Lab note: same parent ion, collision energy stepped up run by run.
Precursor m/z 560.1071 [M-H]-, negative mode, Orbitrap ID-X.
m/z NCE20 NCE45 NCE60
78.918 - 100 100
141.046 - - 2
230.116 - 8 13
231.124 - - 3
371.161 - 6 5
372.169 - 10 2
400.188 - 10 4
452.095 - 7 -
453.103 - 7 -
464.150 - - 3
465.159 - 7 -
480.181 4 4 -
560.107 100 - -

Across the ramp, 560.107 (C23H27BrN7O3S-) is the base peak at the low end and 78.918 (Br-) at the high end.
Q: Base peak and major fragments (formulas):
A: 78.918 Br-
Q: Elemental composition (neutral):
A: C23H28BrN7O3S
Q: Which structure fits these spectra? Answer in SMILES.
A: CNS(=O)(=O)c1ccccc1Nc1nc(Nc2ccc(N3CCN(C)CC3)cc2OC)ncc1Br
Q: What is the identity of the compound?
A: ALK inhibitor 1
